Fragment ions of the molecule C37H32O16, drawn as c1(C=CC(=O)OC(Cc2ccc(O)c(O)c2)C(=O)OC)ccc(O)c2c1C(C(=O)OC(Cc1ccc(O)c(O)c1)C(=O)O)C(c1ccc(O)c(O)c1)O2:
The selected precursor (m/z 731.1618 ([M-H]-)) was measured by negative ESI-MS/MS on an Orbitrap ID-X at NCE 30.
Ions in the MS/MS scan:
339.0501;19 C18H11O7-, 321.0394;100 C18H9O6-, 295.0602;24 C17H11O5-, 279.0288;2 C16H7O5-, 219.0288;5 C11H7O5-, 201.0183;16 C11H5O4-, 185.0235;7 C11H5O3-
